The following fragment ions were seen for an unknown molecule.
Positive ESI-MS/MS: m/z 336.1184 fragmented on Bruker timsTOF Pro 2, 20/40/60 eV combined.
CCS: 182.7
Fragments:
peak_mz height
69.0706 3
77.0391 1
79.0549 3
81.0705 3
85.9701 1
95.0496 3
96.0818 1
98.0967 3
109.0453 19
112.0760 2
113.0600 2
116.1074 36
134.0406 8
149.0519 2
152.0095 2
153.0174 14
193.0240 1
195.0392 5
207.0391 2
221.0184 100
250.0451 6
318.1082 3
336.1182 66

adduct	[M+H]+
neutral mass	335.1104
precursor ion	C16H19FN3O2S+
fragments	250.0451 C11H9FN3OS+; 221.0184 C10H6FN2OS+; 195.0392 C9H8FN2S+; 116.1074 C6H14NO+; 109.0453 C7H6F+; 98.0967 C6H12N+; 81.0705 C6H9+; 69.0706 C5H9+
formula	C16H18FN3O2S
rdbe	9
groups	alcohol; urea; benzene ring; thiazole; aryl fluoride
smiles	CC(C)(O)C1CN(C(=O)Nc2ncc(-c3ccccc3F)s2)C1
name	N-[5-(2-fluorophenyl)-1,3-thiazol-2-yl]-3-(2-hydroxypropan-2-yl)azetidine-1-carboxamide
